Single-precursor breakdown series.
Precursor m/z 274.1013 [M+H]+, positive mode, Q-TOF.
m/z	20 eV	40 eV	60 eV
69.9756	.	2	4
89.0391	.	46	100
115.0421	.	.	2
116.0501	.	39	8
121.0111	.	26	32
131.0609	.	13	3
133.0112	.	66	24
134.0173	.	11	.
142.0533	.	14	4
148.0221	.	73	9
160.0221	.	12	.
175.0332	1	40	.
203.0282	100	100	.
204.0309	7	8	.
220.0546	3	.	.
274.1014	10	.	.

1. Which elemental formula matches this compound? C14H15N3OS
2. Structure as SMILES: Nc1nc(C(=O)NCC2CC2)c(-c2ccccc2)s1
